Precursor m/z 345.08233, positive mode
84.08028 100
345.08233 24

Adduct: [M+H]+
Neutral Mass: 344.0750
Candidate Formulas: C18H17ClN2OS (+0.1 ppm), C8H17F4N2O6P (-2.9 ppm), C12H21FO6S2 (-3.8 ppm); 50 CHNOPSFCl formulas within 5 ppm
Formula: C18H17ClN2OS
Groups: amide; tertiary amine; benzene ring; pyrrolidine; aryl chloride
Smiles: O=C(CN1CCCC1)N1c2ccccc2Sc2ccc(Cl)cc21
Instrument: Orbitrap ID-X
Collision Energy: NCE 20%
